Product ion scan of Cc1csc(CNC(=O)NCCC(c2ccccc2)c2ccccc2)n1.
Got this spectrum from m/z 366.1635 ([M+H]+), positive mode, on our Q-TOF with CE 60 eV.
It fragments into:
S [over 30%]:
112.0220 [C5H6NS+]
M [5 to 30%]:
70.9950 72.0028 91.0545 [C7H7+]
W [up to 5%]:
68.0494 85.0106 115.0546 [C9H7+] 167.0853 [C13H11+]
CCS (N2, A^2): 190.9
